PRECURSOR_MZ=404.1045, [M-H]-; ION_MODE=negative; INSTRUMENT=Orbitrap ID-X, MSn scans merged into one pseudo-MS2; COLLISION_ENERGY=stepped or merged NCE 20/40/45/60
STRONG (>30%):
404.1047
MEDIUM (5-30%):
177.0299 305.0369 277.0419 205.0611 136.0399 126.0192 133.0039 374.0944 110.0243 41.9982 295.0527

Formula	C19H17F2N3O5
Fragments	205.0611 C10H9N2O3-, 177.0299 C8H5N2O3-, 136.0399 C7H6NO2-
Class	Pyridinecarboxylic acids and derivatives
Groups	amide, lactam, benzene ring, pyridine, aryl fluoride
Name	Cabotegravir
Smiles	CC1COC2Cn3cc(C(=O)NCc4ccc(F)cc4F)c(=O)c(O)c3C(=O)N12
